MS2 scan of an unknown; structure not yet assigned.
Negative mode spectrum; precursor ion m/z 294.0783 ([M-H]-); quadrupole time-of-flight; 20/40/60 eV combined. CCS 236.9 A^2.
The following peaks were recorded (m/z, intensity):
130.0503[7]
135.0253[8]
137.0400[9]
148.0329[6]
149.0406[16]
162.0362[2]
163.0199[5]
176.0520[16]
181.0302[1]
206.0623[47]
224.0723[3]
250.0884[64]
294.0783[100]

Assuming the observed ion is [M-H]-, M is 294.0783 + 1.0073 = 295.0856 Da.
Accurate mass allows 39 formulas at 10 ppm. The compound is C14H14FNO5 (-0.1 ppm, 8 rings plus double bonds).
With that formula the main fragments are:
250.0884 C13H13FNO3-, loss of carbon dioxide (CO2)
206.0623 C11H9FNO2-, loss of C3H4O3
176.0520 C10H7FNO-, loss of C4H6O4
149.0406 C9H6FO-, loss of C5H7NO4
148.0329 C9H5FO-, loss of C5H8NO4
135.0253 C8H4FO-, loss of C6H9NO4
130.0503 C5H8NO3-, loss of C9H5FO2
Which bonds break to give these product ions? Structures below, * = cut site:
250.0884 *C1CN(C(=O)C2Cc3cc(F)ccc3O2)CCO1
135.0253 *C1Cc2cc(F)ccc2O1
130.0503 *N1CCOC(C(=O)O)C1
In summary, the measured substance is C1COC(C(=O)O)CN1C(=O)C1Cc2cc(F)ccc2O1, of composition C14H14FNO5.
